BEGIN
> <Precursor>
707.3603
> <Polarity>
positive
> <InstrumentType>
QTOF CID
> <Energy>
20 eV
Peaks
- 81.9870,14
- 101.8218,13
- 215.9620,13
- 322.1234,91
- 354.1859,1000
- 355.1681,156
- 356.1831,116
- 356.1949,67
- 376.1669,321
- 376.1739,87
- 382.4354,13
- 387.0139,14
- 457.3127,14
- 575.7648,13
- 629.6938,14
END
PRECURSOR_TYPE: [2M+H]+
What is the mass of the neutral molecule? 353.1773
Provide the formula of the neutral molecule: C17H27N3O3S
Annotated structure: Cc1ccccc1CC(C)N(C)C(=O)C1CCN(S(N)(=O)=O)CC1
